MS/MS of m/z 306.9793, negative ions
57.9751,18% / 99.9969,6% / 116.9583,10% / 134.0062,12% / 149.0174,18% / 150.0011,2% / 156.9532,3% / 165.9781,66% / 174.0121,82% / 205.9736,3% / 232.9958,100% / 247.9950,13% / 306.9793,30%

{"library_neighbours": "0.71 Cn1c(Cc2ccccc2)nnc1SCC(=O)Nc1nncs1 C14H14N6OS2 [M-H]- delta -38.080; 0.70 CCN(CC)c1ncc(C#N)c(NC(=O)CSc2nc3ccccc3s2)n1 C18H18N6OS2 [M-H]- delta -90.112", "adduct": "[M-H]-", "neutral_mass": "307.9860", "formula": "C11H8N4OS3", "precursor_ion": "C11H7N4OS3-", "smiles": "O=C(CSc1nc2ccccc2s1)Nc1nncs1", "instrument": "Orbitrap ID-X", "collision_energy": "stepped or merged NCE 20/30/60"}
